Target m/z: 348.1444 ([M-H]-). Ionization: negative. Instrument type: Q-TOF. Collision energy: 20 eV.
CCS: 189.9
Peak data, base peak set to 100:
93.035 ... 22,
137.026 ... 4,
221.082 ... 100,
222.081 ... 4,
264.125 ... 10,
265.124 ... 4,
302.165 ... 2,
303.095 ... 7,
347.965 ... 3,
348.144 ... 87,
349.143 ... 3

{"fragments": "264.125 C14H18NO4-, 221.082 C12H13O4-, 137.026 C7H5O3-, 93.035 C6H5O-", "formula": "C18H23NO6", "rdbe": "8", "smiles": "O=C(O)CC1CN(C(=O)c2ccccc2OCC2CCCO2)CCO1"}
